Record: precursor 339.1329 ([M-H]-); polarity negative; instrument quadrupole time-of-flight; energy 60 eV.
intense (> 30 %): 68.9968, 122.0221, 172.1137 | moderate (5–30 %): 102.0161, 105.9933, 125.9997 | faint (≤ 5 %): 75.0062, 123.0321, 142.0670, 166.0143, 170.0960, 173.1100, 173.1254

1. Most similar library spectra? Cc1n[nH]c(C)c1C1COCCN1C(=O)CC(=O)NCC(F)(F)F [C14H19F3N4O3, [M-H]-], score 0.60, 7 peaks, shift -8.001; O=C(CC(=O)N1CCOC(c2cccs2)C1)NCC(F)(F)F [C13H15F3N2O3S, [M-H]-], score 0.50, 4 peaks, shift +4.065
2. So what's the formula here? C17H19F3N2O2
3. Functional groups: amide, benzene ring, trifluoromethyl
4. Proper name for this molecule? 3-{1',2'-dihydrospiro[cyclopentane-1,3'-indol]-1'-yl}-3-oxo-N-(2,2,2-trifluoroethyl)propanamide
5. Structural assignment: O=C(CC(=O)N1CC2(CCCC2)c2ccccc21)NCC(F)(F)F
